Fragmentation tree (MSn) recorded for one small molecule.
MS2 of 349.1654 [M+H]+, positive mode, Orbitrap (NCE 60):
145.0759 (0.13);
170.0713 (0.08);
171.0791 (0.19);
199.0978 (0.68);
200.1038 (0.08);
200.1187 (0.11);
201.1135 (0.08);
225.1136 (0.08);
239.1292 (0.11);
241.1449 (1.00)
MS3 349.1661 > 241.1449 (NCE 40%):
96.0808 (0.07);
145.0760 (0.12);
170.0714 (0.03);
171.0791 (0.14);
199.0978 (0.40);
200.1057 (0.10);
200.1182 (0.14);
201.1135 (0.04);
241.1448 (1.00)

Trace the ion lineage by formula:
C20H21N4O2+ -(C6H4O2)-> C14H17N4+
{"formula": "C20H20N4O2", "smiles": "Cc1cc(N(C)CC2COc3ccccc3O2)nc(-c2cccnc2)n1"}
